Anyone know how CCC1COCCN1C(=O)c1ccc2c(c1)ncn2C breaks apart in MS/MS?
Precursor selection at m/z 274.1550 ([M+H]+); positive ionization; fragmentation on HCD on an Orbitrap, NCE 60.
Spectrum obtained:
abundant, 30-100%:
132.068 [C8H8N2+] 159.055 [C9H7N2O+]
less abundant, 5-30%:
133.076 [C8H9N2+] 161.071 [C9H9N2O+] 131.060 [C8H7N2+] 92.049 [C6H6N+] 164.058 159.067 218.093 [C11H12N3O2+] 274.155 [C15H20N3O2+] 146.084
low abundance, 0-5%:
149.071 70.029 [C3H4NO+] 200.082 [C11H10N3O+] 55.054 [C4H7+]
